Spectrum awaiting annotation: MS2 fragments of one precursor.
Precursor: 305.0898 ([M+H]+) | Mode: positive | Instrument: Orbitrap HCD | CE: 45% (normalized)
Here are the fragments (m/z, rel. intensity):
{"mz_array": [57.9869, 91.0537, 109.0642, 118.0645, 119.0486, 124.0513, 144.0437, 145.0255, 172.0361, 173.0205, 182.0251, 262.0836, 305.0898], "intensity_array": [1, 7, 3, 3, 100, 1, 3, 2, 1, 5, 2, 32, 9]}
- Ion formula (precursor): C16H12F3N2O+
- Composition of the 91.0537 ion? C7H7+
- Neutral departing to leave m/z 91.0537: C9H5F3N2O
- State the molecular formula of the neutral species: C16H11F3N2O
- Structure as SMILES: Cc1ccc(-c2nnc(-c3ccc(C(F)(F)F)cc3)o2)cc1
